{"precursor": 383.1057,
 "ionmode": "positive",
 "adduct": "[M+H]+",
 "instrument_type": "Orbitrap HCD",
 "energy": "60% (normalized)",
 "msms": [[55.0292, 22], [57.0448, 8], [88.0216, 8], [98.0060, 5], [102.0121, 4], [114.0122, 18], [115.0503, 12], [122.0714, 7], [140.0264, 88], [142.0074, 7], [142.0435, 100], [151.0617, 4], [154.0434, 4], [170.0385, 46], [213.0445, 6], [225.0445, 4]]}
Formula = C15H19ClN6O2S
Rdbe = 9
Groups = amide; imide; aniline nitrogen; urea; thioether; benzene ring; aryl chloride
Smiles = CCn1c(CNc2cccc(Cl)c2)nnc1SCC(=O)NC(=O)NC
Name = N-[({5-[(3-chloroanilino)methyl]-4-ethyl-4H-1,2,4-triazol-3-yl}sulfanyl)acetyl]-N'-methylurea
